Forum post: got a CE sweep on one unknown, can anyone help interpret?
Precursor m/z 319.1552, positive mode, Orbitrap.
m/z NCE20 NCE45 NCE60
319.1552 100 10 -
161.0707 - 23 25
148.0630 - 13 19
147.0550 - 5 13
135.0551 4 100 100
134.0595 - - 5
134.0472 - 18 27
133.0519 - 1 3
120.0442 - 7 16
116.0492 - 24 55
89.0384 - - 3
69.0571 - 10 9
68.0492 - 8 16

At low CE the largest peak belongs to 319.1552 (C19H19N4O+); by high CE, 135.0551 (C7H7N2O+) is largest.
Name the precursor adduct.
[M+H]+
Which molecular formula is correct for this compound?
C19H18N4O
Best-matching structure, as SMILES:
N#Cc1cccc(CN2CCN(c3nc4ccccc4o3)CC2)c1
Putative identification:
3-{[4-(1,3-benzoxazol-2-yl)piperazin-1-yl]methyl}benzonitrile
